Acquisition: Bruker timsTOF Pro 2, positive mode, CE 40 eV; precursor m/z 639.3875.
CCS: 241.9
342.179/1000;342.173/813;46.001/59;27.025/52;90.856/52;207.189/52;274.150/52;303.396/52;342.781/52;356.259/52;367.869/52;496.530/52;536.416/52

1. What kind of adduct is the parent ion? [2M+H]+
2. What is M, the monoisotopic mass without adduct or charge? 319.1896
3. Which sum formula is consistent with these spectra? C17H25N3O3
4. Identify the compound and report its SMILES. CCc1cnccc1CNC(=O)CN1CCCCC(OC)C1=O
